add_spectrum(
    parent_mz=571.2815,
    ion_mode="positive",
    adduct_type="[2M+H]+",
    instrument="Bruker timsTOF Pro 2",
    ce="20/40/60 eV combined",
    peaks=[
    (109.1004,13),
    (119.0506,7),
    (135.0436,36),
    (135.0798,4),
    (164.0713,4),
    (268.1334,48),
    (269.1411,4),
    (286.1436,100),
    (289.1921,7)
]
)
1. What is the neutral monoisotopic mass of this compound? 285.1365
2. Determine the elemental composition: C17H19NO3
3. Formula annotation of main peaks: 286.1436 C17H20NO3+; 268.1334 C17H18NO2+; 135.0436 C8H7O2+
4. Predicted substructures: carboxylic acid, amide, benzene ring
5. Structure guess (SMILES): O=C(O)c1cccc(CNC(=O)C2C3C4CCC(C4)C23)c1
